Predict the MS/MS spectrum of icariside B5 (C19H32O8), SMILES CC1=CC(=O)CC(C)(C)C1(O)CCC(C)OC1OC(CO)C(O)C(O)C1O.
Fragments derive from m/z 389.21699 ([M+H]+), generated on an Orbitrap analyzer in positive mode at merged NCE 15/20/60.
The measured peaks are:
43.01778 (3), 55.05407 (3), 69.03325 (8), 107.08531 (7), 111.08027 (3), 121.10104 (5), 125.09602 (12), 149.09615 (19), 151.11172 (4), 191.14338 (19), 209.15403 (100), 227.16478 (24)
